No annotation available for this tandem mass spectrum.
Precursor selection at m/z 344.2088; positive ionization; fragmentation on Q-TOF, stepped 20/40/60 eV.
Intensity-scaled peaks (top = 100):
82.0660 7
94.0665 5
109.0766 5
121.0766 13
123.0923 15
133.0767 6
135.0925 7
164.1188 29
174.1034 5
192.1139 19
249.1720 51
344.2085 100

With [M+H]+ as the ion type, we get M = 344.2088 - 1.0073 = 343.2015.
A 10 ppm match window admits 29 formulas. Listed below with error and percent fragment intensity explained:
C15H26FN5O3 -1.3 ppm, 97%
C18H25N5O2 +2.0 ppm, 97%
C16H30N3O3P -2.8 ppm, 62%
C15H29N5O2S -7.8 ppm, 94%
C23H25N3 -9.7 ppm, 54%
Fragment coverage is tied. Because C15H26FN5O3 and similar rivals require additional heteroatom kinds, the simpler C18H25N5O2 is chosen (+2.0 ppm; RDBE 9).
Explaining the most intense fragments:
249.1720 C13H21N4O+, loss of C5H5NO
192.1139 C10H14N3O+, loss of C8H12N2O
164.1188 C9H14N3+, loss of C9H12N2O2
123.0923 C7H11N2+, loss of C11H15N3O2
121.0766 C7H9N2+, loss of C11H17N3O2
Which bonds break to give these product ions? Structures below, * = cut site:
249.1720 *CCCC(=O)NC1CN(C)CC1c1cncn1C
164.1188 *C1CN(C)CC1c1cncn1C
Spectrum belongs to N-[(3S,4R)-1-methyl-4-(1-methyl-1H-imidazol-5-yl)pyrrolidin-3-yl]-4-(pyridin-3-yloxy)butanamide (C18H25N5O2); structure given as CN1CC(NC(=O)CCCOc2cccnc2)C(c2cncn2C)C1.
